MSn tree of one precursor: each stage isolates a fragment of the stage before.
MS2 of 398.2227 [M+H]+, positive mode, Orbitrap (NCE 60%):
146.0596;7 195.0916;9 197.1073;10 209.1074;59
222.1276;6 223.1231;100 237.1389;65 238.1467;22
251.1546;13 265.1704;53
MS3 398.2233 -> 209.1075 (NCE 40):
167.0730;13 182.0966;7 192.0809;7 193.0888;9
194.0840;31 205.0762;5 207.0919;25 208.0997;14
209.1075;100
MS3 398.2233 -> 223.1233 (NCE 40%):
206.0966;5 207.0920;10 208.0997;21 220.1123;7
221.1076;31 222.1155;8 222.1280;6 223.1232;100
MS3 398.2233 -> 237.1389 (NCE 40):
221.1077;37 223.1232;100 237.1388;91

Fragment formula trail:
C26H28N3O+ -(C12H15NO)-> C14H13N2+
C26H28N3O+ -(C11H13NO)-> C15H15N2+
C26H28N3O+ -(C10H11NO)-> C16H17N2+
formula	C26H27N3O
name	STAT5-IN-2
smiles	c1cc(-c2cccnc2)cc2c1N(CCOc1ccc3[nH]ccc3c1)CCC2(C)C
